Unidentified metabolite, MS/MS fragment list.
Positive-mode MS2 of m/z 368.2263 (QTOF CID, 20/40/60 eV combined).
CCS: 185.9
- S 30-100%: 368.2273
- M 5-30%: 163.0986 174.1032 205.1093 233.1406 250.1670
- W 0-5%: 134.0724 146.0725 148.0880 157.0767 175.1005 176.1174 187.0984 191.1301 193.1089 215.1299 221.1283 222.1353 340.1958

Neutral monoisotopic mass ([M+H]+): 368.2263 - 1.0073 = 367.2190 Da
30 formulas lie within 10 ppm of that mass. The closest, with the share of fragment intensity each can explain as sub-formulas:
C18H27F2N5O +1.8 ppm, 98%
C18H35F2NS2 +3.1 ppm, 49%
C21H26FN5 +4.9 ppm, 50%
C17H29N5O4 -8.0 ppm, 83%
C16H29N7OS +9.8 ppm, 93%
C18H27F2N5O explains m/z 340.1958 as C16H24F2N5O+, a fragment for which C16H29N7OS has no subformula.
Fragment-based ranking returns C18H27F2N5O; error = +1.8 ppm, RDBE = 7.
Product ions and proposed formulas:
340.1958 C16H24F2N5O+, loss of ethylene (C2H4)
250.1670 C12H20N5O+, loss of C6H8F2
233.1406 C12H17N4O+, loss of C6H11F2N
222.1353 C10H16N5O+, loss of C8H12F2
205.1093 C10H13N4O+, loss of C8H15F2N
Fragmentation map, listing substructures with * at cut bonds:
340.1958 *C(CN(*)c1nc(C(=O)NC)nc(C)c1C)NC(C)C1CC(F)(F)C1
250.1670 *NC1CCN(c2nc(C(=O)NC)nc(C)c2C)C1
233.1406 *C1CCN(c2nc(C(=O)NC)nc(C)c2C)C1
Top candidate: 4-[(3R)-3-{[1-(3,3-difluorocyclobutyl)ethyl]amino}pyrrolidin-1-yl]-N,5,6-trimethylpyrimidine-2-carboxamide, C18H27F2N5O, SMILES CNC(=O)c1nc(C)c(C)c(N2CCC(NC(C)C3CC(F)(F)C3)C2)n1
